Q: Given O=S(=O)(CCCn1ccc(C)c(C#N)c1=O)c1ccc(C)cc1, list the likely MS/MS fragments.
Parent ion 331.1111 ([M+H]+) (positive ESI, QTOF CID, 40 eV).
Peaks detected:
91.0543	100
155.0167	32
139.0215	11
175.0873	10
197.0639	10
147.0563	8
119.0606	4
135.0559	2
Collision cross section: 176.1
